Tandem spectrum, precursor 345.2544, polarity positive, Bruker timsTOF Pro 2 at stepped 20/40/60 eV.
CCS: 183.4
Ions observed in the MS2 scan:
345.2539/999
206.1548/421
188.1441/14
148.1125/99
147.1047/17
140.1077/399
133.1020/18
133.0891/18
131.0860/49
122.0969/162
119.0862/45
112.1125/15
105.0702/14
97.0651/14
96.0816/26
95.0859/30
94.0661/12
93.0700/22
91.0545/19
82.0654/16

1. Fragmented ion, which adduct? [M+H]+
2. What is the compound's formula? C21H32N2O2
3. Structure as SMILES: Cc1ccc(C)c(C2CN(C(=O)CCC3CCNCC3)C(C)CO2)c1
